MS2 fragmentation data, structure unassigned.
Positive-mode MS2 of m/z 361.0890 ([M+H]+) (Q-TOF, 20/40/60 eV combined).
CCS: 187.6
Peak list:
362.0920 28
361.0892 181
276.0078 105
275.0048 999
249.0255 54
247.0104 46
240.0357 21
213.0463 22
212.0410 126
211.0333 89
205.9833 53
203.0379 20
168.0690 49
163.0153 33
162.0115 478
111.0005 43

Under [M+H]+, neutral M equals 361.0890 - 1.0073 = 360.0817 Da.
Of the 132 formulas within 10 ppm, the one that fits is C17H17ClN4OS (+1.6 ppm, RDBE 11).
Explained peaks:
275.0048 C13H8ClN2OS+, loss of C4H10N2
249.0255 C12H10ClN2S+, loss of C5H8N2O
212.0410 C12H8N2S+, loss of C5H10ClN2O
211.0333 C12H7N2S+, loss of C5H11ClN2O
162.0115 C7H4N3S+, loss of C10H14ClNO
Bond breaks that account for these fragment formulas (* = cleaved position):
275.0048 *C(=O)c1cc2c(C)nn(-c3ccccc3Cl)c2s1
249.0255 *c1cc2c(C)nn(-c3ccccc3Cl)c2s1
212.0410 *c1cc2c(C)nn(-c3ccccc3*)c2s1
211.0333 *c1cc2c(C)nn(-c3ccccc3*)c2s1
Structure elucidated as C(=O)(c1cc2c(C)nn(-c3ccccc3Cl)c2s1)N1CCC(N)C1; its formula is C17H17ClN4OS.
